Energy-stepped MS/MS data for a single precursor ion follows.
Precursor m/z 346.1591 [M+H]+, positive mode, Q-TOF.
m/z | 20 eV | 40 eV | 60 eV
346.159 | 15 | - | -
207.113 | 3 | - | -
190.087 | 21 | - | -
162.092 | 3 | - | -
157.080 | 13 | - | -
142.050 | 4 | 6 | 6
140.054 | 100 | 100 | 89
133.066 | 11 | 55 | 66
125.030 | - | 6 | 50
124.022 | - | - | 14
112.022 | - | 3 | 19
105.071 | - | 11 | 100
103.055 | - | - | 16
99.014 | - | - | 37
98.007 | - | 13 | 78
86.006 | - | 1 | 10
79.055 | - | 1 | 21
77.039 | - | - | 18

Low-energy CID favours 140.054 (C7H10NS+), whereas high-energy CID favours 105.071 (C8H9+).
FORMULA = C18H23N3O2S
SMILES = CCC(C)(NC(=O)CNC(=O)c1cc(C)cc(C)c1)c1nccs1
